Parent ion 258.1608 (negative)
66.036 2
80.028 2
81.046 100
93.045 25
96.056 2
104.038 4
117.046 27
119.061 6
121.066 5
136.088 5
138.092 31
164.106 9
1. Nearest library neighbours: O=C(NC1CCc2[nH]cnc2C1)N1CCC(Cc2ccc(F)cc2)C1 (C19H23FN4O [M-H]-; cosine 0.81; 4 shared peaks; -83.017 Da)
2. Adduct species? [M-H]-
3. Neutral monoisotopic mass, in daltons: 259.1685
4. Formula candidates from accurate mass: C15H21N3O (-1.5 ppm), C8H18FN9 (+4.5 ppm), C12H22FN3O2 (-5.9 ppm); 6 CHNOPSFCl formulas within 10 ppm
5. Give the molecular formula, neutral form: C15H21N3O
6. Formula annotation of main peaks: 164.106 C10H14NO-, 138.092 C8H12NO-, 136.088 C7H10N3-, 121.066 C8H9O-, 119.061 C7H7N2-, 117.046 C7H5N2-, 93.045 C5H5N2-, 81.046 C4H5N2-
7. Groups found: amide; imidazole
8. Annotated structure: O=C(CC1CCC2CC12)NC1CCc2[nH]cnc2C1
9. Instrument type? Bruker timsTOF Pro 2
10. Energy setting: 60 eV
11. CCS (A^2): 166.2
